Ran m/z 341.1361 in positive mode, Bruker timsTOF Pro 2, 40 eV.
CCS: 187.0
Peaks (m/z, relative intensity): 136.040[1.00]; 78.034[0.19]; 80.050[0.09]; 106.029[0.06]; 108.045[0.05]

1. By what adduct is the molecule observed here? [M+H]+
2. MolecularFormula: C16H16N6O3
3. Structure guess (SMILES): COc1ccc(NC(=O)c2cccnc2OC)cc1-n1nnnc1C
